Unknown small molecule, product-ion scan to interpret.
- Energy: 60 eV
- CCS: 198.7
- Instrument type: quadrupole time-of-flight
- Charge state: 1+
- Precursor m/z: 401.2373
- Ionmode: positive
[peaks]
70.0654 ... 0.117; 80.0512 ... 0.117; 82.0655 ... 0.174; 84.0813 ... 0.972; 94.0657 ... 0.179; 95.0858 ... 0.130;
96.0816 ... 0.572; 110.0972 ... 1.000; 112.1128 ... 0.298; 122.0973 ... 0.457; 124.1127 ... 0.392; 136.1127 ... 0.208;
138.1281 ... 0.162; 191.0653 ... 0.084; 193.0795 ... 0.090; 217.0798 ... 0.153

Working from [M+H]+: M = 401.2373 - 1.0073 = 400.2300 Da.
Accurate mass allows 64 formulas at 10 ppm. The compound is C22H32N4OS (+0.9 ppm, 9 rings plus double bonds).
Fragment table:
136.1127 C9H14N+, loss of C13H19N3OS
124.1127 C8H14N+, loss of C14H19N3OS
122.0973 C8H12N+, loss of C14H21N3OS
112.1128 C7H14N+, loss of C15H19N3OS
110.0972 C7H12N+, loss of C15H21N3OS
96.0816 C6H10N+, loss of C16H23N3OS
84.0813 C5H10N+, loss of C17H23N3OS; tetrahydropyridinium (piperidine type)
Note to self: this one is CN1CCC2C(CCCN2CCC(=O)Nc2sc3c(c2C#N)CCCCC3)C1, C22H32N4OS.
